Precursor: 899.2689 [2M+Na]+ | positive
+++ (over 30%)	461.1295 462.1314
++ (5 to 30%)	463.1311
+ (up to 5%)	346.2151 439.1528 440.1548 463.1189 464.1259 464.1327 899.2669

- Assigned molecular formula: C19H26N4O4S2
- Instrument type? Bruker timsTOF Pro 2
- Collision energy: 20 eV
- Collision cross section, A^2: 282.2
